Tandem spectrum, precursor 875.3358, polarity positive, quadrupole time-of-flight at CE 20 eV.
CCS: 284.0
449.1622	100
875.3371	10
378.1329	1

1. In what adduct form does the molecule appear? [2M+Na]+
2. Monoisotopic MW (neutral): 426.1726
3. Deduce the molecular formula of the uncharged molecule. C22H26N4O3S
